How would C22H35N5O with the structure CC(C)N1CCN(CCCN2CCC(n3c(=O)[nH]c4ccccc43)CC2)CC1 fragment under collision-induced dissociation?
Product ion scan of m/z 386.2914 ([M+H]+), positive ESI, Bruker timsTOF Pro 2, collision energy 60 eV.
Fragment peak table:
70.066=5 C4H8N+ | 84.082=9 C5H10N+ | 96.082=8 C6H10N+ | 98.085=9 C5H10N2+ | 98.097=25 C6H12N+ | 124.113=5 C8H14N+ | 135.056=4 C7H7N2O+ | 141.140=63 C8H17N2+ | 147.056=6 C8H7N2O+ | 169.171=16 C10H21N2+ | 172.064=5 | 173.072=52 C10H9N2O+ | 187.087=100 C11H11N2O+ | 201.103=33 C12H13N2O+ | 230.129=15 C13H16N3O+ | 258.162=13 C15H20N3O+
